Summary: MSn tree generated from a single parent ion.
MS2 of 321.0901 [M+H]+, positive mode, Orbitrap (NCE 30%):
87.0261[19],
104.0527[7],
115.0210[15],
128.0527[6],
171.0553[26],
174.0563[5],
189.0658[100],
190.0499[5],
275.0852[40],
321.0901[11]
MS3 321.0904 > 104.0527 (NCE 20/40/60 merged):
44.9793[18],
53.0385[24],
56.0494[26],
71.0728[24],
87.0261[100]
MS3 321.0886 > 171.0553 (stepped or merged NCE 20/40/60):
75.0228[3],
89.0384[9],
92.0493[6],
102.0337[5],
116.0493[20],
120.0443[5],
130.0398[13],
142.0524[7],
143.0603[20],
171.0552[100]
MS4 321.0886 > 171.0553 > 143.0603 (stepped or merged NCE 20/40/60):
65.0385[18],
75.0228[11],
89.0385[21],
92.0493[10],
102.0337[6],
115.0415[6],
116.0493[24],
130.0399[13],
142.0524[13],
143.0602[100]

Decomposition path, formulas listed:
C15H17N2O4S+ -(C11H7NO4)-> C4H10NS+
C15H17N2O4S+ -(C5H10O3S)-> C10H7N2O+ -(CO)-> C9H7N2+
1. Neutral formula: C15H16N2O4S
2. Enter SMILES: CC1(C)SC(CN2C(=O)c3ccccc3C2=O)NC1C(=O)O
